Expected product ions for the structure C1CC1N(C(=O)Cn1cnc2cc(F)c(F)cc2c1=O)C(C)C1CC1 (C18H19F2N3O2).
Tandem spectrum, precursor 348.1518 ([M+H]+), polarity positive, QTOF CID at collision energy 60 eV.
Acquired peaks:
69.070 49
70.066 119
101.021 44
113.020 33
126.015 21
128.031 127
140.031 161
156.027 170
165.027 165
166.011 182
167.042 307
168.027 260
183.037 999
184.022 84
222.048 97
